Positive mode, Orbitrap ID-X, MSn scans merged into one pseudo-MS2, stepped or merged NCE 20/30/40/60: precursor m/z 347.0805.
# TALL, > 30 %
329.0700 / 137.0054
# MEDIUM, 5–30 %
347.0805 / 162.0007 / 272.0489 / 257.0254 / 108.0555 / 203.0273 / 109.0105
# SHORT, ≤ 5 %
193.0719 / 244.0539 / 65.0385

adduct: [M+H]+
formula: C15H14N4O4S
name: 2-[(1,3,9-trimethyl-2,6-dioxo-2,3,6,9-tetrahydro-1H-purin-8-yl)sulfanyl]benzoic acid
smiles: Cn1c(=O)c2nc(Sc3ccccc3C(=O)O)n(C)c2n(C)c1=O
